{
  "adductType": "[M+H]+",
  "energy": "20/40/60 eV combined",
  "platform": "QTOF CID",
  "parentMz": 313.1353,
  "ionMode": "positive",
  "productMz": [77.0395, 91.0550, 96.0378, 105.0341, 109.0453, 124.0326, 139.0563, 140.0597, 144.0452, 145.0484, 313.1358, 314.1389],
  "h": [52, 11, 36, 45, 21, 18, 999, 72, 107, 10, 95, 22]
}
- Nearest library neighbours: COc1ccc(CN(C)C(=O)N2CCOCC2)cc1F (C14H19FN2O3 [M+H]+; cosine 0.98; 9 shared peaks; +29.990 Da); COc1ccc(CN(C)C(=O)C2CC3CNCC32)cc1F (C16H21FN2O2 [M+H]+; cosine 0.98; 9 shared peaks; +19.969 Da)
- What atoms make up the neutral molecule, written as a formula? C18H17FN2O2
- Give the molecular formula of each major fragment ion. 139.0563 C8H8FO+, 96.0378 C6H5F+
- Annotated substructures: amide; methoxy; benzene ring; indole; aryl fluoride
- Tentative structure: COc1ccc(CN(C)C(=O)c2c[nH]c3ccccc23)cc1F
